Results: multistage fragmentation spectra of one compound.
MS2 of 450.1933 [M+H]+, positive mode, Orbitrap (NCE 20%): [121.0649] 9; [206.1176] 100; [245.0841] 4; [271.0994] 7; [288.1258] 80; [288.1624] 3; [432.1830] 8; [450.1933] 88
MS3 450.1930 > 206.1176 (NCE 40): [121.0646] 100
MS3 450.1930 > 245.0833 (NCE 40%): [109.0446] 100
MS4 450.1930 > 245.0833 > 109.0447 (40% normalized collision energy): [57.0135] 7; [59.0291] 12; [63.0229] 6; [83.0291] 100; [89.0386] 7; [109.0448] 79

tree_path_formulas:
C24H25FN5O3+ -(C12H9FN4O)-> C12H16NO2+
C24H25FN5O3+ -(C12H15NO2)-> C12H10FN4O+ -(C5H4N4O)-> C7H6F+
1. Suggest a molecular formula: C24H24FN5O3
2. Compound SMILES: COc1ccc(CCC(=O)NCCn2ncc3c(=O)n(Cc4ccccc4F)cnc32)cc1
